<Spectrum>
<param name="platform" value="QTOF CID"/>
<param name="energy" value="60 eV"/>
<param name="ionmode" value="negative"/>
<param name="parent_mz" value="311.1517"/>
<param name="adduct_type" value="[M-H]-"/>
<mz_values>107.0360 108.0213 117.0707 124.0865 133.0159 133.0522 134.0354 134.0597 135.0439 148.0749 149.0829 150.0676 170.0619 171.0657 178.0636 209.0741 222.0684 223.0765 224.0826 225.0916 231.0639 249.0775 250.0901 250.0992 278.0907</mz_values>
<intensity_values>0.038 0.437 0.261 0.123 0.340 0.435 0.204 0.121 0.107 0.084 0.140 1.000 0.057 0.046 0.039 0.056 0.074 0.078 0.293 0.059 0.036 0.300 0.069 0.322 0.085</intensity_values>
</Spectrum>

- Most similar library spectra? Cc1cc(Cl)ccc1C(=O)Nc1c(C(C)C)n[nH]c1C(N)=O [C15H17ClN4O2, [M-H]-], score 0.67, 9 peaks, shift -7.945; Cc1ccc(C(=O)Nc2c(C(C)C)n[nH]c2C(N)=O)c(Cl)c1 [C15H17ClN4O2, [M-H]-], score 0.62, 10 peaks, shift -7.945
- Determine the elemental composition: C17H20N4O2
- Notes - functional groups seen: amide; benzene ring; pyrazole
- Proposed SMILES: N(C(=O)c1cccc2c1CCC2)c1c(C(C)C)n[nH]c1C(N)=O
